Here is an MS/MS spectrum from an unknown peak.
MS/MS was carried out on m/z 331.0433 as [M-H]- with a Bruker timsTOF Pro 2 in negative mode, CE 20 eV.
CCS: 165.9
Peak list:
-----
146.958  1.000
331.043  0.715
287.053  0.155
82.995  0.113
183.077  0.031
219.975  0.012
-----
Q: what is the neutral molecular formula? C12H16N2O5S2. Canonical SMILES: N1(C(=O)CNS(=O)(=O)c2cccs2)CCCC(C(=O)O)C1.
